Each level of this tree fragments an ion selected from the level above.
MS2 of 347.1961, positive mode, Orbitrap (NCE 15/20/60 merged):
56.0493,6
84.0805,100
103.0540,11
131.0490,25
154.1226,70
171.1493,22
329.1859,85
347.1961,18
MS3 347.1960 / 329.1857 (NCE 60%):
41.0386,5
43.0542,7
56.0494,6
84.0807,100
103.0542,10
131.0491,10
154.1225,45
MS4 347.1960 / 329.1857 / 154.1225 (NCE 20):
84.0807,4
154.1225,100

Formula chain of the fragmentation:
C19H27N2O4+, minus H2O gives C19H25N2O3+, minus C10H9NO2 gives C9H16NO+
How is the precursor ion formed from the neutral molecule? [M+H]+
Deduce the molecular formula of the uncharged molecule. C19H26N2O4
Structure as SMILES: CC(C)C(=O)NC1CCCN(C(=O)CCc2ccccc2C(=O)O)C1
